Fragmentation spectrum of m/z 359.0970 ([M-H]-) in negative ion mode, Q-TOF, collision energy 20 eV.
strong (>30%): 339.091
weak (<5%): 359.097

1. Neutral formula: C19H18ClFN2O2
2. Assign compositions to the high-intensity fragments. 339.091 C19H16ClN2O2-
3. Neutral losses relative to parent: FH (hydrogen fluoride) to 339.091
4. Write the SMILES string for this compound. CC(=O)Nc1cc(C(=O)NCC2(c3cccc(Cl)c3)CC2)ccc1F
